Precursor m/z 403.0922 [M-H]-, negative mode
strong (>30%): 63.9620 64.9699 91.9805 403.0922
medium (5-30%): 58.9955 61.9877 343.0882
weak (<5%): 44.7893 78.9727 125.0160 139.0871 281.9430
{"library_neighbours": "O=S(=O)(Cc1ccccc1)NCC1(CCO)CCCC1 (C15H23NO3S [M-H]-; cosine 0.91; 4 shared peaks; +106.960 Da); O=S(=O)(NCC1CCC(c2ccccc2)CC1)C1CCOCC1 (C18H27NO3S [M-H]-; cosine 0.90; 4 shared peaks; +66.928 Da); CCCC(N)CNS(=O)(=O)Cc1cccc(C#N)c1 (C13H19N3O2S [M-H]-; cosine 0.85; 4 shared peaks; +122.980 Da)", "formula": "C17H25ClN2O3S2", "fragments": "343.0882 C15H20ClN2O3S-; 91.9805 CH2NO2S-; 64.9699 HO2S-; 63.9620 O2S-; 58.9955 C2H3S-", "smiles": "O=S(=O)(Cc1ccccc1Cl)NCC1(N2CCSCC2)CCOCC1", "instrument": "Orbitrap ID-X, MSn scans merged into one pseudo-MS2", "collision_energy": "stepped or merged NCE 20/40/45/60"}
